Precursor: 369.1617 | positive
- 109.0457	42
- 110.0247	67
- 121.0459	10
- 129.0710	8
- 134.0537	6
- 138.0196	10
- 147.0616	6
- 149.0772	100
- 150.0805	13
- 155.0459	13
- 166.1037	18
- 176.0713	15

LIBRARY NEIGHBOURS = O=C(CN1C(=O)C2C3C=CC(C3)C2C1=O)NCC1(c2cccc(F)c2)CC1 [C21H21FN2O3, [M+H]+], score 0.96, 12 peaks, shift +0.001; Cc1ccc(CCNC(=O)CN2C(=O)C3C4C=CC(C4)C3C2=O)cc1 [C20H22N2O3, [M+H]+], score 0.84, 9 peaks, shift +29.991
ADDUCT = [M+H]+
NEUTRAL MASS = 368.1536
CANDIDATE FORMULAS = C21H21FN2O3 (+2.2 ppm), C19H26FO4P (-2.3 ppm), C14H29N2O5PS (+2.6 ppm); 82 CHNOPSFCl formulas within 10 ppm
FORMULA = C21H21FN2O3
PRECURSOR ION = C21H22FN2O3+
SMILES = O=C(CN1C(=O)C2C3C=CC(C3)C2C1=O)NCC1(c2ccccc2F)CC1
NAME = 2-{3,5-dioxo-4-azatricyclo[5.2.1.0,2,6]dec-8-en-4-yl}-N-{[1-(2-fluorophenyl)cyclopropyl]methyl}acetamide
INSTRUMENT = Bruker timsTOF Pro 2
COLLISION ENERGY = 40 eV
CCS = 185.1
